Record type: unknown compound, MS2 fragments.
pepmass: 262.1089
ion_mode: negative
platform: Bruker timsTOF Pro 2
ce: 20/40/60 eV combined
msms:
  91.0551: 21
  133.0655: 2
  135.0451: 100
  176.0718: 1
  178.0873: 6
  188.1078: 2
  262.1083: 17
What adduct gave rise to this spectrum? [M-H]-. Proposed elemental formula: C14H17NO4. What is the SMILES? Cc1cccc(C(=O)N2CCOC(CC(=O)O)C2)c1.
